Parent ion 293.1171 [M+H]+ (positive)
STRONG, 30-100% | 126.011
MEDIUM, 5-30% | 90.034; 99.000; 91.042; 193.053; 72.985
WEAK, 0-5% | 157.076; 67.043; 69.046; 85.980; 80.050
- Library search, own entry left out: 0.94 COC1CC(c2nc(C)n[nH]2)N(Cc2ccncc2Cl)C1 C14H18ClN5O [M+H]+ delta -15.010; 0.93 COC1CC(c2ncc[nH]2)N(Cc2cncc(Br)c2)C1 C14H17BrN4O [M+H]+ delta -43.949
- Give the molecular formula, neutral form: C14H17ClN4O
- What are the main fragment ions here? 193.053 C10H10ClN2+, 126.011 C6H5ClN+, 91.042 C6H5N+, 90.034 C6H4N+
- Calc. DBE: 8
- What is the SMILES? COC1CC(c2ncc[nH]2)N(Cc2ccncc2Cl)C1
- Instrument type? Bruker timsTOF Pro 2
- Collision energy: 60 eV
- Collision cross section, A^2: 159.2
